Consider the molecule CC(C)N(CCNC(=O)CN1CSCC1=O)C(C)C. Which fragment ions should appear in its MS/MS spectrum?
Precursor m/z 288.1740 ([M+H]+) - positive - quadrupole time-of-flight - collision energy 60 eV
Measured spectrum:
72.0451 0.02 = C3H6NO+, 88.0219 1.00 = C3H6NS+, 113.0718 0.27 = C5H9N2O+, 116.0171 0.11 = C4H6NOS+
Ion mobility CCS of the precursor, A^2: 165.9
